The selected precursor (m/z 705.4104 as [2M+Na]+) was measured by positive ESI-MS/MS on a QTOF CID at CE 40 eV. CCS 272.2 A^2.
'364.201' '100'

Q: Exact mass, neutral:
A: 341.2103
Q: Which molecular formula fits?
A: C20H27N3O2
